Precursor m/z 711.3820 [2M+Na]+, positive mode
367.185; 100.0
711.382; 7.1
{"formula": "C17H24N6O2", "precursor_ion": "C34H48N12NaO4+", "instrument": "Bruker timsTOF Pro 2", "collision_energy": "20 eV", "ccs": "278.7"}
